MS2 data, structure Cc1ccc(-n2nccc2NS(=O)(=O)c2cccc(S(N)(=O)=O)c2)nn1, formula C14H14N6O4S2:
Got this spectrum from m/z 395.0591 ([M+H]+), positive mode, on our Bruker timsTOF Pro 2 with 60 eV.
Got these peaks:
80.049  8
81.057  5
94.053  8
95.061  6
107.048  5
108.056  21
109.063  11
133.064  4
134.071  5
135.067  100
146.071  8
148.074  9
159.068  8
160.063  4
174.078  14
175.085  24
Ion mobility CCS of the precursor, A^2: 177.4
